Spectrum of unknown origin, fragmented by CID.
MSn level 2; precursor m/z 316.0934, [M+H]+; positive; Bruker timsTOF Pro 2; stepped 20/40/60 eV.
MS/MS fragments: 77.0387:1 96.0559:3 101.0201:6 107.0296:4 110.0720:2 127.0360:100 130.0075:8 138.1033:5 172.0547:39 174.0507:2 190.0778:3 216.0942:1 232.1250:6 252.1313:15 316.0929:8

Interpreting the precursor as [M+H]+ gives M = 316.0934 - 1.0073, i.e. 315.0861 Da.
At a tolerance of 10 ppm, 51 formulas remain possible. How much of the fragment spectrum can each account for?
C14H19FNO2PS +1.0 ppm, 97%
C10H16F3N3O3S -1.0 ppm, 97%
C13H15F2N3O2S +2.6 ppm, 100%
C11H20F2NO3PS -2.6 ppm, 97%
Note: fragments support C13H15F2N3O2S best. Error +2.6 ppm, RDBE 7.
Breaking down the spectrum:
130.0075 C3H4N3OS+, loss of C10H12F2O
127.0360 C7H5F2+, loss of C6H11N3O2S
107.0296 C7H4F+, loss of C6H12FN3O2S
Fragment-to-structure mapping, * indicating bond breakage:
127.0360 *Cc1ccc(F)cc1F
These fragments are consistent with 1-(2,4-difluorophenyl)-N-[3-(propan-2-yl)-1H-pyrazol-5-yl]methanesulfonamide, C13H15F2N3O2S (CC(C)c1cc(NS(=O)(=O)Cc2ccc(F)cc2F)[nH]n1).
